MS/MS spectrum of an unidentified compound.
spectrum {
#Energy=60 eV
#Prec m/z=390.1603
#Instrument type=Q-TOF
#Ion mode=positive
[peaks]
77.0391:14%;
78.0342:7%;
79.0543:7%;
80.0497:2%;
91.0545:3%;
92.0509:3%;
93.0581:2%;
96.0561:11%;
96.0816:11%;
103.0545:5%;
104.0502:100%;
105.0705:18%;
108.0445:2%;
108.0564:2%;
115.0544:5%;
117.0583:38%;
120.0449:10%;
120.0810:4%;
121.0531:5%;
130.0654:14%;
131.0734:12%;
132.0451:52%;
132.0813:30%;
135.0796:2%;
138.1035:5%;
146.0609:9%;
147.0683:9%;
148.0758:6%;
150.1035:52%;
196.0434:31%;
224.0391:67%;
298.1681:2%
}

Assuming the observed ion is [M+H]+, M is 390.1603 - 1.0073 = 389.1530 Da.
103 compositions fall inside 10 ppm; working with C18H23N5O3S (+2.2 ppm; RDBE 10).
Breaking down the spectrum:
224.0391 C10H10NO3S+, loss of C8H14N4
150.1035 C8H12N3+, loss of C10H12N2O3S
132.0451 C8H6NO+, loss of C10H18N4O2S
117.0583 C8H7N+, loss of C10H17N4O3S
104.0502 C7H6N+, loss of C11H18N4O3S
Verdict: O=C(NCc1nnc2n1CCCCC2)c1cccc(N2CCCS2(=O)=O)c1 (formula C18H23N5O3S).
